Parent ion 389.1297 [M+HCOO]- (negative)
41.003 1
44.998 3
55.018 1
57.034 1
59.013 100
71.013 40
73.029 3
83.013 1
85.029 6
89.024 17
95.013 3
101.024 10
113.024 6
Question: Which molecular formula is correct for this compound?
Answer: C12H24O11
Question: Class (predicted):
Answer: Fatty acyl glycosides
Question: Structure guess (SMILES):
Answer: OCC1OC(OC(C(O)CO)C(O)C(O)CO)C(O)C(O)C1O
Question: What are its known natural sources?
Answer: Helianthus annuus
Question: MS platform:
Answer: Orbitrap ID-X
Question: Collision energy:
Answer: NCE 60%
